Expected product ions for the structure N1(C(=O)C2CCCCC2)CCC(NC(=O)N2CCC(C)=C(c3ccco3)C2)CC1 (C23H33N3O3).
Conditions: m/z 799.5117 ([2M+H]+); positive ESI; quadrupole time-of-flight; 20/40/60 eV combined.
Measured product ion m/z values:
(127.087 45) = C6H11N2O+, (164.108 147) = C10H14NO+,
(164.119 21) = C9H14N3+, (237.159 193) = C13H21N2O2+,
(290.185 85) = C16H24N3O2+, (400.259 999) = C23H34N3O3+
